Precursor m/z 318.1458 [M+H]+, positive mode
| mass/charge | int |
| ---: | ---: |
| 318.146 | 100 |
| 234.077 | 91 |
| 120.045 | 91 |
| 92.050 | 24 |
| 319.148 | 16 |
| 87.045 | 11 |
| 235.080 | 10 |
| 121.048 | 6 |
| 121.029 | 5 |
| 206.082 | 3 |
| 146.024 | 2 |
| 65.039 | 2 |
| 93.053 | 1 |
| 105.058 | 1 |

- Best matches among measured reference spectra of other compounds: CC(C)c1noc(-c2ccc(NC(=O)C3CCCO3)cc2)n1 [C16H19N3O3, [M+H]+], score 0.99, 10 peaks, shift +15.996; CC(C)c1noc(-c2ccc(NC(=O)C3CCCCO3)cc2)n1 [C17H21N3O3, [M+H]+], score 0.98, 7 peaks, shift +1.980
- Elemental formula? C16H19N3O4
- Ion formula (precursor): C16H20N3O4+
- Which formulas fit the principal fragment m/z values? 120.045 C7H6NO+; 92.050 C6H6N+; 87.045 C4H7O2+
- What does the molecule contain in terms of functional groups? amide; benzene ring
- What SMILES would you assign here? CC(C)c1noc(-c2ccc(NC(=O)C3COCCO3)cc2)n1
- Which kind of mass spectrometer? Bruker timsTOF Pro 2
- Collision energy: stepped 20/40/60 eV
- CCS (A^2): 184.2
